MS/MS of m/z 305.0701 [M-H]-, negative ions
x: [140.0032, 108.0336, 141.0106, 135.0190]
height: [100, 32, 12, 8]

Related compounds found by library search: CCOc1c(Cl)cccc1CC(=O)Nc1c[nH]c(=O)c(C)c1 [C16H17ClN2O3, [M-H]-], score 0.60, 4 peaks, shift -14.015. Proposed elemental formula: C15H15ClN2O3. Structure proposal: COc1ccc(NC(=O)Cc2cc(Cl)ccc2OC)cn1. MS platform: Bruker timsTOF Pro 2. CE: 60 eV. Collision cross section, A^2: 173.2.
